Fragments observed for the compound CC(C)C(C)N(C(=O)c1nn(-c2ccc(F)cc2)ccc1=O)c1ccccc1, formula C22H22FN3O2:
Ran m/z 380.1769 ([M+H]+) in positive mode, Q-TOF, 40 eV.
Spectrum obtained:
<peaks>
* mz = 129.046; y = 0.08
* mz = 134.041; y = 0.08
* mz = 161.052; y = 0.03
* mz = 189.047; y = 1.00
* mz = 217.042; y = 0.38
* mz = 235.052; y = 0.05
* mz = 292.089; y = 0.94
* mz = 310.100; y = 0.07
</peaks>
Ion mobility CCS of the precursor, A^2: 185.6
